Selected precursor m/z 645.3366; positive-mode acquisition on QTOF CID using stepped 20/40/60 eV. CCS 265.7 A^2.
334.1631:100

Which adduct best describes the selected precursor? [2M+Na]+
Mass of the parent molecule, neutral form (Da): 311.1733
What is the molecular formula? C16H25NO5
Label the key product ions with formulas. 334.1631 C16H25NNaO5+
